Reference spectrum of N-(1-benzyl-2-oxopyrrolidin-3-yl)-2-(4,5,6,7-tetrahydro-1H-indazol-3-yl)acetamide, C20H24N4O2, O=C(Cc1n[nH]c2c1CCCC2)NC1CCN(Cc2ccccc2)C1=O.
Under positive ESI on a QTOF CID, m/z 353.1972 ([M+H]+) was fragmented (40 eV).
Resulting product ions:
Ion m/z,relative abundance,assignment
91.055,29,C7H7+
107.061,2,C6H7N2+
120.081,12,C8H10N+
135.092,61,C8H11N2+
162.103,2,C9H12N3+
163.087,100,C9H11N2O+
174.092,3,C11H12NO+
175.099,4,C9H11N4+
191.118,8,C11H15N2O+
CCS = 190.1
